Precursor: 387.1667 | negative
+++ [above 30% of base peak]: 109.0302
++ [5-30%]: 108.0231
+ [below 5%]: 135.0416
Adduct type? [M+HCOO]-. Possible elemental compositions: C17H26O7 (+1.9 ppm), C18H22N4O3 (-2.0 ppm), C16H27N2O4P (-6.9 ppm), C13H22N6O5 (+9.7 ppm); 50 CHNOPSFCl formulas within 10 ppm. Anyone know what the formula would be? C18H22N4O3. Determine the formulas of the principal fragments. 109.0302 C6H5O2-. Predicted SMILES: CN(C)c1ncccc1CNC(=O)NCC1COc2ccccc2O1. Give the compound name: 1-[(2,3-dihydro-1,4-benzodioxin-2-yl)methyl]-3-{[2-(dimethylamino)pyridin-3-yl]methyl}urea. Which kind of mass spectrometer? Bruker timsTOF Pro 2. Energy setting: stepped 20/40/60 eV. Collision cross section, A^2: 201.4.
